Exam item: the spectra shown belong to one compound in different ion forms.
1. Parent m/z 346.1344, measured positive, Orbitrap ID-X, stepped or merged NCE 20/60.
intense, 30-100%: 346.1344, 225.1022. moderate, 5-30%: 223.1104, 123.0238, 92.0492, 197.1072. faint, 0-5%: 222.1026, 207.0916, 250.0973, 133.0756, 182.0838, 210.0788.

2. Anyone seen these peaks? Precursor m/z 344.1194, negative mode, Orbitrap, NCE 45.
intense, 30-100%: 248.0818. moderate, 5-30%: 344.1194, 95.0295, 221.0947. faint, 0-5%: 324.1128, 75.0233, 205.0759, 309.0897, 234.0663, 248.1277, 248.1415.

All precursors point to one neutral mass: 345.1271 from 346.1344 as [M+H]+, 345.1267 from 344.1194 as [M-H]-.
1. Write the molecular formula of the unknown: C21H16FN3O
2. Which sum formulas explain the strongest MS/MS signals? from the [M+H]+ precursor, 222.1026 C14H12N3+; 207.0916 C14H11N2+; 123.0238 C7H4FO+; 92.0492 C6H6N+
3. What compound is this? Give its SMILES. Cc1cc(-c2nc3ccccc3[nH]2)ccc1NC(=O)c1ccccc1F
